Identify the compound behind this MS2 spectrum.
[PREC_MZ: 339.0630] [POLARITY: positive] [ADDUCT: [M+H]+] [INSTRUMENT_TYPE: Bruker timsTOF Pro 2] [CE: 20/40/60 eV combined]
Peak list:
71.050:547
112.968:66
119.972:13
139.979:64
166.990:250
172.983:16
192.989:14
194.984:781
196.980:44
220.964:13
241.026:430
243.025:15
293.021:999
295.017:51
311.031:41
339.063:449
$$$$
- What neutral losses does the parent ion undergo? C2H6O (ethanol) to 293.021
- Molecular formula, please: C12H13F3N2O4S
- Which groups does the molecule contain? ester, amide, thiazole, trifluoromethyl
- Annotated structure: CCOC(=O)c1nc(NC(=O)C2CCCO2)sc1C(F)(F)F
- Compound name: ethyl 2-(oxolane-2-amido)-5-(trifluoromethyl)-1,3-thiazole-4-carboxylate
